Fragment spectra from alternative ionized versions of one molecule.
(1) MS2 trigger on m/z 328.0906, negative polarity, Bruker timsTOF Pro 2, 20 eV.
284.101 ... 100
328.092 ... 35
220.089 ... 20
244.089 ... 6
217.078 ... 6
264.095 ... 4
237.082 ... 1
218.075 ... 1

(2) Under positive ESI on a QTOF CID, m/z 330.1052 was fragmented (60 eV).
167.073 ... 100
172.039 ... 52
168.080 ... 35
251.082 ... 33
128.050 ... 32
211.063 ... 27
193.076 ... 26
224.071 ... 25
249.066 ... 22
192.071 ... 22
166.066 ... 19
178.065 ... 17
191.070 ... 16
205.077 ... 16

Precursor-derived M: 329.0979 from 328.0906 as [M-H]-, 329.0979 from 330.1052 as [M+H]+.
Empirical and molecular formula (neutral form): C17H13F2N3O2. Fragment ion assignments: from the [M+H]+ precursor, 249.066 C15H9N2O2+; 172.039 C10H6NO2+; 128.050 C9H6N+. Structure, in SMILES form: O=C(O)c1ccc2nc(C=Cc3cnn(CC(F)F)c3)ccc2c1.
